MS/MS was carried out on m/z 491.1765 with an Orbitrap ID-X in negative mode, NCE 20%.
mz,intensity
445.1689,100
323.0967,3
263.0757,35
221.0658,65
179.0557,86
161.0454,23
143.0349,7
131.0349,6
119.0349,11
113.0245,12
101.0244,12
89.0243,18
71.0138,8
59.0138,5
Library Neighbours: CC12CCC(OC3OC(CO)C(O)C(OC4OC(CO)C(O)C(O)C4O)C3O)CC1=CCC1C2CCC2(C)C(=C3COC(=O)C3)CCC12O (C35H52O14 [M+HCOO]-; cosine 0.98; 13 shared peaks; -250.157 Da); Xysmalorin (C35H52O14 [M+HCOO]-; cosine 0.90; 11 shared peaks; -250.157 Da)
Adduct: [M+HCOO]-
Formula: C20H30O11
Fragments: 263.0757 C10H15O8-; 221.0658 C8H13O7-; 179.0557 C6H11O6-
Class: Organooxygen compounds / Carbohydrates and carbohydrate conjugates
Groups: alcohol; glycoside; benzene ring
Smiles: OCC1OC(OC2C(OCCc3ccccc3)OC(CO)C(O)C2O)C(O)C(O)C1O
Name: Phenethyl sophoroside
